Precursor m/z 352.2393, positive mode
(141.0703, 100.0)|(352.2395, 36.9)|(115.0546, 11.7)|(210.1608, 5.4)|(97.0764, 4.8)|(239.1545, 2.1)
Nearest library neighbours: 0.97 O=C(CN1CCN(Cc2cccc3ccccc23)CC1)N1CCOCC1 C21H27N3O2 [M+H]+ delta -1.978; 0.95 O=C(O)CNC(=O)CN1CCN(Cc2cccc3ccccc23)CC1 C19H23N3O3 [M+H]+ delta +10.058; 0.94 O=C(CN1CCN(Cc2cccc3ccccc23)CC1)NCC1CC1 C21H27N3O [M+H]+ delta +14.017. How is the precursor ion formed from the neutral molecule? [M+H]+. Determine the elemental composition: C22H29N3O. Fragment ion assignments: 210.1608 C11H20N3O+; 141.0703 C11H9+; 97.0764 C5H9N2+. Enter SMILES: O=C(CN1CCN(Cc2cccc3ccccc23)CC1)NC1CCCC1. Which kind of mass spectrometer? Bruker timsTOF Pro 2. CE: 20/40/60 eV combined. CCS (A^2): 187.3.
